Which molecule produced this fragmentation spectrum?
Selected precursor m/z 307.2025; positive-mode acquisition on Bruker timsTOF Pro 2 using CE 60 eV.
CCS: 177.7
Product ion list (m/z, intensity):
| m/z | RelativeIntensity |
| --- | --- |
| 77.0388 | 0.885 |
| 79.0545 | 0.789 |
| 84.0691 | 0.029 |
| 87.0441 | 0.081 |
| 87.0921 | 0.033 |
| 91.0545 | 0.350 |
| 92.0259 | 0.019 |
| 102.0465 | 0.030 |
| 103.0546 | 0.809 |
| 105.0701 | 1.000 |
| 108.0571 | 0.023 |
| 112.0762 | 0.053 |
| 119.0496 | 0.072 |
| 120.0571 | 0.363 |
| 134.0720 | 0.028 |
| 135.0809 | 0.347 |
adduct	[M+H]+
fragments	135.0809 C9H11O+; 120.0571 C8H8O+; 105.0701 C8H9+; 103.0546 C8H7+; 91.0545 C7H7+; 87.0441 C4H7O2+; 79.0545 C6H7+; 77.0388 C6H5+
diagnostic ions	91.0545 = benzyl/tropylium, 77.0388 = phenyl
formula	C17H26N2O3
smiles	COc1cccc(C(C)N2CCN(CCCC(=O)O)CC2)c1
